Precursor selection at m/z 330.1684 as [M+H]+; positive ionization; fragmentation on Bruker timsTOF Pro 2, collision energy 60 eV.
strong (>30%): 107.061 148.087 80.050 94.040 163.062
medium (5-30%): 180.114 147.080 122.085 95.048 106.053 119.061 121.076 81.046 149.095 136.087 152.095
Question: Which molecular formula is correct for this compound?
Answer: C15H19N7O2
Question: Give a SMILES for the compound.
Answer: n1(C)ccn2c(CN(C)c3cc(C)nc(COC)n3)nnc2c1=O
